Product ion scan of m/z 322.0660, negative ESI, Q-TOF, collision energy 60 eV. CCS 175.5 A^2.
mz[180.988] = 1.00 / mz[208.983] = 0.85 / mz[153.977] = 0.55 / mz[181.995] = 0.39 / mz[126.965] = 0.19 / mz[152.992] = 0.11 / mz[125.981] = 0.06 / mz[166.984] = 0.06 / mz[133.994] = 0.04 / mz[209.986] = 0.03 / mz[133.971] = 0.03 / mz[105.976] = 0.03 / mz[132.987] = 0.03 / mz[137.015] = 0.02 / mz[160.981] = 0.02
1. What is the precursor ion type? [M-H]-
2. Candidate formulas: C17H10F5N (-0.2 ppm), C14H14FN3O3S (-2.2 ppm), C9H17F3NO6P (-4.0 ppm), C10H18N3O5PS (+8.7 ppm); 74 CHNOPSFCl formulas within 10 ppm
3. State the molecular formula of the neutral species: C14H14FN3O3S
4. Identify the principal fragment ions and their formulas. 208.983 C8H2FN2O2S-; 181.995 C7H3FN2OS-; 180.988 C7H2FN2OS-; 152.992 C6H2FN2S-
5. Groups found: amide; lactam; methoxy; benzene ring; thiazole; aryl fluoride
6. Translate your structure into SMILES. COc1cc(F)cc2sc(NC(=O)CN3CCCC3=O)nc12
